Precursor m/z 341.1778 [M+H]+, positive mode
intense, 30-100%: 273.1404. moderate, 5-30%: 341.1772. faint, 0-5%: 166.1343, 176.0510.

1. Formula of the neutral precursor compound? C19H21FN4O
2. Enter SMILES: O=C(Cc1c[nH]c2cc(F)ccc12)N1CCCCC1Cn1cccn1
3. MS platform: Bruker timsTOF Pro 2
4. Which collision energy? 20 eV
5. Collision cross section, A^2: 177.0
